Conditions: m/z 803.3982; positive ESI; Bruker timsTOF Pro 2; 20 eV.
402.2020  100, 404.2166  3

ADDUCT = [2M+H]+
FORMULA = C21H27N3O5
RDBE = 10
